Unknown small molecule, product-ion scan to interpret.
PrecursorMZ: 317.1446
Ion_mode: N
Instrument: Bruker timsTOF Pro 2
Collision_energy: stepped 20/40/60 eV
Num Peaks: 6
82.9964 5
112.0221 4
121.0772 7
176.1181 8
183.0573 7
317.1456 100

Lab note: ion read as [M-H]-, so M = 317.1446 + 1.0073 = 318.1519 Da.
Accurate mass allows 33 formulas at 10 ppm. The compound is C16H22N4OS (+1.4 ppm, 8 rings plus double bonds).
Formulas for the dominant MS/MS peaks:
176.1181 C10H14N3-, loss of C6H7NOS
121.0772 C7H9N2-, loss of C9H12N2OS
112.0221 C5H6NS-, loss of C11H15N3O
82.9964 C4H3S-, loss of C12H18N4O
Bond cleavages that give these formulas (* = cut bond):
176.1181 *C(C)N1CCCC(c2ccn[nH]2)C1
112.0221 *NCc1cccs1
82.9964 *c1cccs1
In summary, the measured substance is CC(C(=O)NCc1cccs1)N1CCCC(c2ccn[nH]2)C1, of composition C16H22N4OS.
